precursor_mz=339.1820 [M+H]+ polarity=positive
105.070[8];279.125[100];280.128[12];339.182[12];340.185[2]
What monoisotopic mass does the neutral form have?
338.1743
Formulas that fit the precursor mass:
C19H22N4O2 (+1.3 ppm), C15H30O6S (-4.7 ppm), C14H28FN2O4P (-6.9 ppm), C14H20F2N8 (-9.4 ppm); 39 CHNOPSFCl formulas within 10 ppm
Assigned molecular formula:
C19H22N4O2
Interpreted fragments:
279.125 C16H15N4O+, 105.070 C8H9+
Q: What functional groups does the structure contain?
benzene ring, pyridine
Structural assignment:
Cc1noc(-c2ccnc(NCc3cccc(COC(C)C)c3)c2)n1
Instrument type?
Bruker timsTOF Pro 2
Collision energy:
20 eV
CCS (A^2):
187.0
